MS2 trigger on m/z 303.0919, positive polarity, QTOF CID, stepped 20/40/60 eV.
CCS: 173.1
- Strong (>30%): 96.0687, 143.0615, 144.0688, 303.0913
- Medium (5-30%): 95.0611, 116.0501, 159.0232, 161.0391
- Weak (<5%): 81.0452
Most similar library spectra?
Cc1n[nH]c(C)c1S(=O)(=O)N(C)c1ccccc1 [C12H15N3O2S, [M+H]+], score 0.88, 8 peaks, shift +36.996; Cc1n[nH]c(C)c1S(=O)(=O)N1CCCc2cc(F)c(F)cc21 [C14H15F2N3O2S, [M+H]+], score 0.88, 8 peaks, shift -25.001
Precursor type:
[M+H]+
Formula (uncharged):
C14H14N4O2S
Parent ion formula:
C14H15N4O2S+
Main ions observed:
144.0688 C9H8N2+, 143.0615 C9H7N2+, 116.0501 C8H6N+, 96.0687 C5H8N2+, 95.0611 C5H7N2+, 81.0452 C4H5N2+
Q: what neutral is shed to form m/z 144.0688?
C5H7N2O2S
Functional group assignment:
aniline nitrogen, nitrile, sulfonamide, benzene ring, pyrazole
Translate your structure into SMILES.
Cc1n[nH]c(C)c1S(=O)(=O)N1CCc2ccc(C#N)cc21
